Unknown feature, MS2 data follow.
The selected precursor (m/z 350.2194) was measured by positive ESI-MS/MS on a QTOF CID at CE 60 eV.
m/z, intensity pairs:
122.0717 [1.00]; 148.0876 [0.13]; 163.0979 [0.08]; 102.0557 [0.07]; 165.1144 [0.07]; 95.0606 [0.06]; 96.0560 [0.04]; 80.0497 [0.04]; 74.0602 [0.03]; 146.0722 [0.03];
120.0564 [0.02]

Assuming [M+H]+, what neutral mass results? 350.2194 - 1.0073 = 349.2121 Da.
19 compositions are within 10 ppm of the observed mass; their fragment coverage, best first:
C17H27N5O3 +2.1 ppm, 100%
C15H24FN9 -5.0 ppm, 95%
C22H27N3O -9.4 ppm, 95%
The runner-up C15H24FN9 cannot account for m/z 102.0557, which C17H27N5O3 explains as C4H8NO2+.
In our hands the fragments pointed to C17H27N5O3: +2.1 ppm, RDBE 7.
The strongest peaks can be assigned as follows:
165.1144 C8H13N4+, loss of C9H15NO3
163.0979 C8H11N4+, loss of C9H17NO3
148.0876 C8H10N3+, loss of C9H18N2O3
122.0717 C6H8N3+, loss of C11H20N2O3
102.0557 C4H8NO2+, loss of C13H20N4O
96.0560 C4H6N3+, loss of C13H22N2O3
95.0606 C5H7N2+, loss of C12H21N3O3
80.0497 C5H6N+, loss of C12H22N4O3
74.0602 C3H8NO+, loss of C14H20N4O2
Each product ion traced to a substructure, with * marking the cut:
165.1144 *N1CCN(c2ncccn2)CC1
163.0979 *N1CCN(c2ncccn2)CC1
148.0876 *CCN(CC*)c1ncccn1
102.0557 *CN(*)CC(=O)OC
Thus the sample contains methyl 2-[tert-butyl({2-oxo-2-[4-(pyrimidin-2-yl)piperazin-1-yl]ethyl})amino]acetate (C17H27N5O3), drawn as COC(=O)CN(CC(=O)N1CCN(c2ncccn2)CC1)C(C)(C)C.
